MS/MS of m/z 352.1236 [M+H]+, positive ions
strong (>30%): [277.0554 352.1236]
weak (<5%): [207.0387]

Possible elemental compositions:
C15H18FN5O2S (-0.6 ppm), C10H19ClFN9S (+1.9 ppm), C8H21ClF2N7O2P (+3.5 ppm), C14H17N5O6 (-4.4 ppm); 38 CHNOPSFCl formulas within 5 ppm
Neutral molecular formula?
C15H18FN5O2S
What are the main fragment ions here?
277.0554 C12H10FN4OS+
SMILES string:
COCCNC(=O)CSc1nnc2n1CCN2c1ccc(F)cc1
Instrument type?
Orbitrap ID-X
Which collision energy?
NCE 20%
